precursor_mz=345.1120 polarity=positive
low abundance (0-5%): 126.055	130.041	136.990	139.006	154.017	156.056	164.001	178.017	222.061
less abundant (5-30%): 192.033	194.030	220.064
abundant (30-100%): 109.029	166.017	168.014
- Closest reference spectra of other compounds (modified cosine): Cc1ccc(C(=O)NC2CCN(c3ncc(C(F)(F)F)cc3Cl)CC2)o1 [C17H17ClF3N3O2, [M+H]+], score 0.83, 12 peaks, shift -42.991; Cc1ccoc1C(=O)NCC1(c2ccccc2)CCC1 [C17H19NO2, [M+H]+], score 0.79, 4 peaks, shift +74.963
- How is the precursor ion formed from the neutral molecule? [M+H]+
- Exact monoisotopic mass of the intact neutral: 344.1040
- Molecular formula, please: C17H17ClN4O2
- Enter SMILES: C1CC(NC(=O)c2ccc(C)o2)CCN1c1ncc(C#N)cc1Cl
- MS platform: Bruker timsTOF Pro 2
- CE: 40 eV
- Collision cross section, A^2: 182.1
